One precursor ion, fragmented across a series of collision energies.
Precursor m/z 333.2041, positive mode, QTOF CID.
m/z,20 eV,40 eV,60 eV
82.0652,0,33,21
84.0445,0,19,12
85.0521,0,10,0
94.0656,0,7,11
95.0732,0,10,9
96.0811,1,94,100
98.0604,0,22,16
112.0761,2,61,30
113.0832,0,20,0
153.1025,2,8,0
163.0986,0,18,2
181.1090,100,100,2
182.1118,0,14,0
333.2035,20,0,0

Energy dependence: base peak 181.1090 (C8H13N4O+) at low CE -> 96.0811 (C6H10N+) at high CE.
{"adduct": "[M+H]+", "formula": "C16H24N6O2", "smiles": "N1(Cc2noc(C3CCCCC3)n2)CCC(O)(Cn2ccnn2)C1"}
